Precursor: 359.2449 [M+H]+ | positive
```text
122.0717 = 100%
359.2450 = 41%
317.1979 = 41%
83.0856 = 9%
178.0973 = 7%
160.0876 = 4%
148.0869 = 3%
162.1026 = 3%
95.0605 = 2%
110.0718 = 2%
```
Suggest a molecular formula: C20H30N4O2. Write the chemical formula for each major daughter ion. 317.1979 C17H25N4O2+; 122.0717 C6H8N3+; 83.0856 C6H11+. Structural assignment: n1cnc(N2CC3(CN(C(=O)C4(C)CC(C)C4)CC(C)(C)O3)C2)cc1C. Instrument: Bruker timsTOF Pro 2. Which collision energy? 40 eV. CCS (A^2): 196.8.
